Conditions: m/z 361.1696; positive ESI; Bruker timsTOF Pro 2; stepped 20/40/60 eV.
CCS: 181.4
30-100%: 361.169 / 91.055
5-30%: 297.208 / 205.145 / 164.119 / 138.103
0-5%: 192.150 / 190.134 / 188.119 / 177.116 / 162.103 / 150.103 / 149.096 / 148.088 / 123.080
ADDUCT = [M+H]+
NEUTRAL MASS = 360.1620
PRECURSOR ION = C18H25N4O2S+
FRAGMENTS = 205.145 C11H17N4+, 164.119 C9H14N3+, 91.055 C7H7+
DIAGNOSTIC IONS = 91.055 = benzyl/tropylium
FORMULA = C18H24N4O2S
RDBE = 9
GROUPS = aniline nitrogen; sulfonamide; benzene ring; piperazine; pyrimidine
SMILES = CC(C)c1ccnc(N2CCN(S(=O)(=O)Cc3ccccc3)CC2)n1
